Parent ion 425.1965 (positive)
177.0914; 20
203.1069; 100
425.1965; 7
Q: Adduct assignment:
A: [M+H]+
Q: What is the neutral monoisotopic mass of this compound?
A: 424.1886
Q: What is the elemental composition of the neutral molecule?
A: C25H28O6
Q: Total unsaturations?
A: 12
Q: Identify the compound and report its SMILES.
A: COc1c(CC(=O)c2cc3c(cc2O)OC(C)(C)C(O)C3)ccc2c1C=CC(C)(C)O2
Q: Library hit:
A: Dihydromunduletone
Q: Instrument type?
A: Orbitrap ID-X
Q: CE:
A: NCE 20
